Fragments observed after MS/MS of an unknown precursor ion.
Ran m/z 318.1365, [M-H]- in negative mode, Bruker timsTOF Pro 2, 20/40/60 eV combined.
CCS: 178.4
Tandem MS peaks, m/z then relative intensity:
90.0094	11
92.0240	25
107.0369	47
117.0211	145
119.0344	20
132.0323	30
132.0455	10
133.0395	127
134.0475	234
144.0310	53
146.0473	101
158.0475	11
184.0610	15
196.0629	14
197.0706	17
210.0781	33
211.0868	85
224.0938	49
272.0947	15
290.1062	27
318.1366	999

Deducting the [M-H]- adduct from the precursor gives 318.1365 + 1.0073 = 319.1438 Da.
Tolerance 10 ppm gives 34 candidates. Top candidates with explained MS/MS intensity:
C18H17N5O +1.5 ppm, 98%
C14H22FNO6 +2.1 ppm, 97%
C15H18FN5O2 -2.1 ppm, 98%
C17H21NO5 +5.7 ppm, 98%
Explained-intensity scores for C18H17N5O and C17H21NO5 are indistinguishable; the molecular formula is C18H17N5O (+1.5 ppm, RDBE 13).
Sub-formulas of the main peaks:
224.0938 C12H10N5-, loss of C6H6O
146.0473 C6H4N5-, loss of C12H12O
144.0310 C6H2N5-, loss of C12H14O
134.0475 C5H4N5-, loss of C13H12O; deprotonated adenine
117.0211 C5HN4-, loss of C13H15NO
Assign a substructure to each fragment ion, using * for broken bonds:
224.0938 *C=CC1(*)CCCN(c2ncnc3nc[nH]c23)C1
134.0475 *N(*)c1ncnc2nc[nH]c12
117.0211 *c1ncnc2nc[nH]c12
Conclusion: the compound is C1=CC2(CCCN(c3ncnc4nc[nH]c34)C2)Oc2ccccc21, formula C18H17N5O.
